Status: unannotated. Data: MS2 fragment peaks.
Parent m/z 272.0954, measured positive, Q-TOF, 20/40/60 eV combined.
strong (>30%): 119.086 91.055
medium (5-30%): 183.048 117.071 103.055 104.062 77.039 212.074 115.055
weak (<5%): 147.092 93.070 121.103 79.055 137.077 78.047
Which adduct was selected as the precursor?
[M+H]+
State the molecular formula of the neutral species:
C12H17NO4S
Propose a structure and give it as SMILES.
Cc1cc(C)c(S(=O)(=O)NCCC(=O)O)c(C)c1
